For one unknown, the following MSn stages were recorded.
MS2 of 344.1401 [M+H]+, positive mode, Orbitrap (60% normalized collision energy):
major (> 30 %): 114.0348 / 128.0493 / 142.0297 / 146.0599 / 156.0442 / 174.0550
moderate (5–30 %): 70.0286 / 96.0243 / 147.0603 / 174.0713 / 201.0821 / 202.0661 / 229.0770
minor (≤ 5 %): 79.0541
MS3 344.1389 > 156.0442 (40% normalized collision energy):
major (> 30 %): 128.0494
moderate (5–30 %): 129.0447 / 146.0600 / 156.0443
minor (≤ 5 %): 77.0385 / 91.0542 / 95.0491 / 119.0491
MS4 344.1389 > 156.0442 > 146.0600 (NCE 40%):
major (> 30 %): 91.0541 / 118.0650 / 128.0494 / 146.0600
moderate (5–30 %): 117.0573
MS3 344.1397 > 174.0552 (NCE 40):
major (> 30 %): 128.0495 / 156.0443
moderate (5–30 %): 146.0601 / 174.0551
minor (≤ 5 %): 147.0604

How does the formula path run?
C18H19FN3O3+ -(C8H13FN2O2)-> C10H6NO+
C18H19FN3O3+ -(C8H11FN2O)-> C10H8NO2+
Q: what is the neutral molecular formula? C18H18FN3O3. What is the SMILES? Cc1ccc(NC(=O)c2ccc(F)cn2)cc1C(=O)N1CCOCC1. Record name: 5-fluoro-N-[4-methyl-3-(morpholine-4-carbonyl)phenyl]pyridine-2-carboxamide.
